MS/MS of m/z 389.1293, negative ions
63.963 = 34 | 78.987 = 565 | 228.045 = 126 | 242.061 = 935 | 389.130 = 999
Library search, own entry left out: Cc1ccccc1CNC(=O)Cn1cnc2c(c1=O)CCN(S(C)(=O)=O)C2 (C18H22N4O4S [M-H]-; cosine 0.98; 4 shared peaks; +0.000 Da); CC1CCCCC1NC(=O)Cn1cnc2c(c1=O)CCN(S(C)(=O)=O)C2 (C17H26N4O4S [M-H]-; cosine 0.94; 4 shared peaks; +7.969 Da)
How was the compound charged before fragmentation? [M-H]-
MolecularFormula: C18H22N4O4S
Which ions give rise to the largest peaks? 242.061 C9H12N3O3S-; 228.045 C8H10N3O3S-; 78.987 CH3O2S-; 63.963 O2S-
Tentative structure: Cc1ccc(CNC(=O)Cn2cnc3c(c2=O)CCN(S(C)(=O)=O)C3)cc1
Identity: 2-{7-methanesulfonyl-4-oxo-3H,4H,5H,6H,7H,8H-pyrido[3,4-d]pyrimidin-3-yl}-N-[(4-methylphenyl)methyl]acetamide
Instrument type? Bruker timsTOF Pro 2
CE: 20 eV
CCS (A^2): 192.8
